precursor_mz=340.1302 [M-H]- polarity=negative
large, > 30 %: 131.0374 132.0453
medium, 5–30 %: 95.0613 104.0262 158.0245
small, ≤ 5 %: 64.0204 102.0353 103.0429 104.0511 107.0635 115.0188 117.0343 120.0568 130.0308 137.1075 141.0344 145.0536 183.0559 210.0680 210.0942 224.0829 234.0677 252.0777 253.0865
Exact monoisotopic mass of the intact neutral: 341.1376. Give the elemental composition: C18H19N3O4. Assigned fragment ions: 224.0829 C13H10N3O-; 158.0245 C9H4NO2-; 132.0453 C8H6NO-; 131.0374 C8H5NO-; 104.0511 C7H6N-; 95.0613 C5H7N2-. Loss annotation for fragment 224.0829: C5H8O3. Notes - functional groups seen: carboxylic acid, amide, benzene ring, furan, pyrazole. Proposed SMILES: CCCn1nc(C)c(C(=O)Nc2ccc3oc(C(=O)O)cc3c2)c1C. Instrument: Bruker timsTOF Pro 2. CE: 60 eV. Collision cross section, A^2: 203.2.
